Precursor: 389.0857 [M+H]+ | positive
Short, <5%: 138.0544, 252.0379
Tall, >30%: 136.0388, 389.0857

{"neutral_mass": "388.0786", "formula": "C19H21BrN2O2", "rdbe": "10", "smiles": "Cn1cc(C(=O)N2CCCCC2Cc2ccccc2Br)ccc1=O", "instrument": "Orbitrap ID-X", "collision_energy": "NCE 20"}
